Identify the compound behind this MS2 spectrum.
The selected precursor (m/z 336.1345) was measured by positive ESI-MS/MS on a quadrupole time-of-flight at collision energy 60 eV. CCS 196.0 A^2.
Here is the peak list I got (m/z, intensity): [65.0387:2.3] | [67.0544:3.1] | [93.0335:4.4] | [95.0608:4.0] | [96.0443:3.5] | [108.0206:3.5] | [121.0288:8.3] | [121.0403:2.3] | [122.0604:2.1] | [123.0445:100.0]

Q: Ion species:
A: [M+H]+
Q: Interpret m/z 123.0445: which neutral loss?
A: C12H11N3O
Q: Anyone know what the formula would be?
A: C19H17N3O3
Q: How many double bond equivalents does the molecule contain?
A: 13
Q: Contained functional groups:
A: amide, benzene ring, pyridine, furan
Q: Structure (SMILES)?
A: CCc1ccc(C(=O)Nc2ccc(C(=O)Nc3cccnc3)cc2)o1
